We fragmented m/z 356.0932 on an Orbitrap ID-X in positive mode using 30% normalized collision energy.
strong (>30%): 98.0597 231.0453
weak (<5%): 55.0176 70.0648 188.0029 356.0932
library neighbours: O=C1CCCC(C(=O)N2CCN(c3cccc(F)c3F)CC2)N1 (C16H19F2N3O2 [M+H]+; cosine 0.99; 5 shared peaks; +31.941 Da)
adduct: [M+H]+
formula: C16H19Cl2N3O2
fragments: 231.0453 C10H13Cl2N2+; 98.0597 C5H8NO+; 70.0648 C4H8N+; 55.0176 C3H3O+
smiles: O=C1CCCC(C(=O)N2CCN(c3c(Cl)cccc3Cl)CC2)N1
